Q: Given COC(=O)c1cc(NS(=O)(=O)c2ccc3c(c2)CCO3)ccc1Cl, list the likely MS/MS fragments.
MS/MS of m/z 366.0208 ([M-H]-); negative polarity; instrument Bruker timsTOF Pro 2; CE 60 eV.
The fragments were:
184.016/1000;125.005/307;182.001/305;183.010/245;
119.051/193;89.027/191;206.061/182;207.069/161;
168.993/135;118.043/116;122.989/101;305.999/87
